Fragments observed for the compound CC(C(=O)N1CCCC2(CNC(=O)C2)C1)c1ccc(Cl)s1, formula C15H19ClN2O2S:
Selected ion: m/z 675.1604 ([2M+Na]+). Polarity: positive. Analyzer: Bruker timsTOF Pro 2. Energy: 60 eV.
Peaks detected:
# high (> 30 %)
349.075 [C15H19ClN2NaO2S+]
# mid (5–30 %)
106.065 [C7H8N+], 123.092 [C7H11N2+]
# low (≤ 5 %)
114.089
CCS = 242.2
